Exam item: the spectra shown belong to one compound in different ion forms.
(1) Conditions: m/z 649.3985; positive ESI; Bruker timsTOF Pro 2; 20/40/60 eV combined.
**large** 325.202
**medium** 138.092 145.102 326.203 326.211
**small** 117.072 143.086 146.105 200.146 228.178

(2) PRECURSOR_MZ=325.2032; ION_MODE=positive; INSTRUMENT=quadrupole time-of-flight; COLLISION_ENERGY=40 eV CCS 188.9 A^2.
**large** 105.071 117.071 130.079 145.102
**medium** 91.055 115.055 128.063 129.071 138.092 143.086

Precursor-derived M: 324.1956 from 649.3985 as [2M+H]+, 324.1959 from 325.2032 as [M+H]+.
{"formula": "C19H24N4O", "fragments": "from the [M+H]+ precursor, 145.102 C11H13+; 130.079 C10H10+; 117.071 C9H9+; 105.071 C8H9+; 91.055 C7H7+", "smiles": "c1ccc(C)c(C2CC(N(C(=O)C(C)n3cncn3)C3CC3)C2)c1"}
